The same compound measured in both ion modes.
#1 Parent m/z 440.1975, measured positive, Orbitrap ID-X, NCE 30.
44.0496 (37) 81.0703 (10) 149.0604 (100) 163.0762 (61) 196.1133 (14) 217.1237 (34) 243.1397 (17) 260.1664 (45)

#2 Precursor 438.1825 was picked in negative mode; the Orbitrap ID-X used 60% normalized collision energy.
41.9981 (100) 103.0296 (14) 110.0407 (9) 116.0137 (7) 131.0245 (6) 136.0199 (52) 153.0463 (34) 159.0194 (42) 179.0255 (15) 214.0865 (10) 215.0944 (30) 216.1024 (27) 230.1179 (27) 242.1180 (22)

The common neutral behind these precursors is 439.1902 from 440.1975 as [M+H]+, 439.1898 from 438.1825 as [M-H]-.
Formula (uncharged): C24H26FN3O4
Major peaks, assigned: from the [M-H]- precursor, 216.1024 C13H14NO2-; 215.0944 C13H13NO2-; 159.0194 C8H3N2O2-; 136.0199 C7H3FNO-; 41.9981 CNO-
Translate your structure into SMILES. c1cc(F)c(C(N)=O)cc1NC(=O)N1CC2(CCCC2)c2cc3c(cc2C1C)OCCO3
